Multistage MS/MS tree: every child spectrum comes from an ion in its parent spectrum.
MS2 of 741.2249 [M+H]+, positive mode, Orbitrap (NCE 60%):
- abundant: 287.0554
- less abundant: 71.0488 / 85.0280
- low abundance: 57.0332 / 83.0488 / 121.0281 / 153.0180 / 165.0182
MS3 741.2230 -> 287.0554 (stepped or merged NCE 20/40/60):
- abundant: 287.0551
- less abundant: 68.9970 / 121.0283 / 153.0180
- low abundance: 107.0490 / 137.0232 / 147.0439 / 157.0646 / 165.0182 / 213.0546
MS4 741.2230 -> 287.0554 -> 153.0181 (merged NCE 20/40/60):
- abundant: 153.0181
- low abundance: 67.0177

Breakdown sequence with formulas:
C33H41O19+ -(C18H30O13)-> C15H11O6+ -(C8H6O2)-> C7H5O4+
{"formula": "C33H40O19", "class": "Flavonoids / Flavonoid glycosides", "smiles": "CC1OC(OCC2OC(Oc3c(-c4ccc(O)cc4)oc4cc(O)cc(O)c4c3=O)C(OC3OC(C)C(O)C(O)C3O)C(O)C2O)C(O)C(O)C1O", "name": "Clitorin", "reported_from": "Lysimachia nummularia, Lysimachia fortunei, Lysimachia christinae and others"}
